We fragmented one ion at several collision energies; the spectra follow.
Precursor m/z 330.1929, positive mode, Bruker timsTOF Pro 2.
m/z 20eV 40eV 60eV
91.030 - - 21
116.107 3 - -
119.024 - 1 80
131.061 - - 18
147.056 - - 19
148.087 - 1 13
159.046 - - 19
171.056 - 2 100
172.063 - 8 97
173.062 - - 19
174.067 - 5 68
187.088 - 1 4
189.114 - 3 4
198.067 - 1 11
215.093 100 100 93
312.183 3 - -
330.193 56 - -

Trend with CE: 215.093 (C11H11N4O+) dominant early, 171.056 (C10H7N2O+) dominant late.
Q: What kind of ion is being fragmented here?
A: [M+H]+
Q: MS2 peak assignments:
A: 215.093 C11H11N4O+; 198.067 C11H8N3O+; 174.067 C9H8N3O+; 171.056 C10H7N2O+; 148.087 C8H10N3+; 147.056 C8H7N2O+; 119.024 C6H3N2O+; 91.030 C5H3N2+
Q: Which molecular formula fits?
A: C17H23N5O2
Q: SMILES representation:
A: N(C(=O)NCC1CCCC1O)c1ccc(-n2nc(C)cc2C)nc1
